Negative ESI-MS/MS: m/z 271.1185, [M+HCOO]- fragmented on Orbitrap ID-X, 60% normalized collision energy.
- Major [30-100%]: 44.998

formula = C12H18O4
groups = ketone; alcohol
smiles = CC(C)(O)C=CC1=CC(=O)C(C)(O)CC1O
name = acremine A
